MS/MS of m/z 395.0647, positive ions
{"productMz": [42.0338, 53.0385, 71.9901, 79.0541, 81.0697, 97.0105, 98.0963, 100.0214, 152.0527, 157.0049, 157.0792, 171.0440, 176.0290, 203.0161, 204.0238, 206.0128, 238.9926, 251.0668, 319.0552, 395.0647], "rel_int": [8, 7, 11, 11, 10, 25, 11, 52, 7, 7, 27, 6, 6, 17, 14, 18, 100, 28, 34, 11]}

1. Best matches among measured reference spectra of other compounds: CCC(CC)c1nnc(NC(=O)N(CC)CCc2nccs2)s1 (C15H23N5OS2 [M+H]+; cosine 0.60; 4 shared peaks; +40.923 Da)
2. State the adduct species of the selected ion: [M+H]+
3. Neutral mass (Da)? 394.0576
4. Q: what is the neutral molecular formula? C18H19ClN2O2S2
5. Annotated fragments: 319.0552 C17H16ClO2S+, 251.0668 C12H15N2S2+, 238.9926 C11H8ClO2S+, 157.0792 C7H13N2S+, 100.0214 C4H6NS+
6. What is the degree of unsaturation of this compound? 10
7. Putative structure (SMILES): CC1(C)CC2(CC(c3cccs3)c3cc(Cl)c(O)cc3O2)NC(=S)N1
8. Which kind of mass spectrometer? Orbitrap ID-X, MSn scans merged into one pseudo-MS2
9. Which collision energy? merged NCE 20/30/40/60
